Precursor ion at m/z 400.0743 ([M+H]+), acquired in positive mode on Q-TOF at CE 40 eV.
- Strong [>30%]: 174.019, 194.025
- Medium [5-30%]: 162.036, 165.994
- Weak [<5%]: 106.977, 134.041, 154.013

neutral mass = 399.0665
precursor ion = C17H14F4N3O2S+
fragments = 165.994 C5H3F3NS+
formula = C17H13F4N3O2S
rdbe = 11
groups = amide; benzene ring; thiazole; trifluoromethyl; aryl fluoride
smiles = c1(C(=O)NC(CC)c2nc(C(F)(F)F)cs2)cc(-c2cccc(F)c2)no1
name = 3-(3-fluorophenyl)-N-{1-[4-(trifluoromethyl)-1,3-thiazol-2-yl]propyl}-1,2-oxazole-5-carboxamide
